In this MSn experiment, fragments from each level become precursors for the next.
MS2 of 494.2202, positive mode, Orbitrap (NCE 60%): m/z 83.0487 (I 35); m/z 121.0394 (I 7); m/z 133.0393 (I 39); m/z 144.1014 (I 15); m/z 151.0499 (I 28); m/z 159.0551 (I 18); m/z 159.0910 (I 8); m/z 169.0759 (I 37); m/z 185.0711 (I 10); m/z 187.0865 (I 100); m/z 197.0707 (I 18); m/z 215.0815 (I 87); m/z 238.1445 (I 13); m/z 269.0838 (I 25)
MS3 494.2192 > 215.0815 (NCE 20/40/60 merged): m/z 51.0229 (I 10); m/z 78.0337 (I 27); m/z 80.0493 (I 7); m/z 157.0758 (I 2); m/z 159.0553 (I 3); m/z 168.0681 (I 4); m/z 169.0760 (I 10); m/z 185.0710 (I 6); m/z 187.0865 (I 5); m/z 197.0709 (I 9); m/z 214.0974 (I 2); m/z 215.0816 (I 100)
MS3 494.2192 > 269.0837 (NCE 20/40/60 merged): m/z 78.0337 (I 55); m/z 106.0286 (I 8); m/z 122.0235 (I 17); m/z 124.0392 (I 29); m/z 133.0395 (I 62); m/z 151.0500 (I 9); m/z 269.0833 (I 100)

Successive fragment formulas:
C26H29FN5O4+ -(C12H19NO3)-> C14H10FN4O+
Precursor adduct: [M+H]+
Formula: C26H28FN5O4
Putative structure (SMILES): O=C(C1CCN(c2ncccc2-c2nc(-c3cccc(F)c3)no2)CC1)N1CCC2(CC1)OCCO2
